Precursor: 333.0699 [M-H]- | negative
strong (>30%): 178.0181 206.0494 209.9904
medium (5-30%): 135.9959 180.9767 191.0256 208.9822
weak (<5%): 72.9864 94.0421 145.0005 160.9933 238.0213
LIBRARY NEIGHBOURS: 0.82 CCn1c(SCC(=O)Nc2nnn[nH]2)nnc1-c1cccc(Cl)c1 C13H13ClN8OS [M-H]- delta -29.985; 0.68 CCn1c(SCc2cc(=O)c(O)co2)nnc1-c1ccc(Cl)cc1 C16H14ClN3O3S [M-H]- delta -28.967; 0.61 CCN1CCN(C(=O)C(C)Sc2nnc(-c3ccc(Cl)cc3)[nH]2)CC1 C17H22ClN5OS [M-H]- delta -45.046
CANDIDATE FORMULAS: C14H15ClN6S (+1.3 ppm), C19H11F5 (-2.7 ppm), C22H10N2O2 (+8.8 ppm), C14H11F5N2O2 (+9.3 ppm); 98 CHNOPSFCl formulas within 10 ppm
FORMULA: C14H15ClN6S
PRECURSOR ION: C14H14ClN6S-
FRAGMENTS: 209.9904 C8H5ClN3S-; 208.9822 C8H4ClN3S-; 206.0494 C10H9ClN3-; 191.0256 C9H6ClN3-; 178.0181 C8H5ClN3-
SMILES: CCn1c(SCCc2c[nH]nn2)nnc1-c1cccc(Cl)c1
INSTRUMENT: Bruker timsTOF Pro 2
COLLISION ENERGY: 60 eV
CCS: 175.0
